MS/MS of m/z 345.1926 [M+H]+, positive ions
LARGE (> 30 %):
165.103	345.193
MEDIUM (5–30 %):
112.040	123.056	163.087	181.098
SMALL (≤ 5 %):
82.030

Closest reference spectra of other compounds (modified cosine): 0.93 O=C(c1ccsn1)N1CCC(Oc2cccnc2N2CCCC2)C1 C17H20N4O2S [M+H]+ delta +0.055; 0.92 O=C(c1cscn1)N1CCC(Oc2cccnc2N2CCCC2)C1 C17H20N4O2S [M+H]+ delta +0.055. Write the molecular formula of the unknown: C18H24N4O3. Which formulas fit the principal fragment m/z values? 165.103 C9H13N2O+, 123.056 C6H7N2O+, 112.040 C5H6NO2+. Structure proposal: COc1cc(CN2CCC(Oc3cccnc3N3CCCC3)C2)on1. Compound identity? 3-({1-[(3-methoxy-1,2-oxazol-5-yl)methyl]pyrrolidin-3-yl}oxy)-2-(pyrrolidin-1-yl)pyridine. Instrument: Bruker timsTOF Pro 2. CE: stepped 20/40/60 eV. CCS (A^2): 173.4.
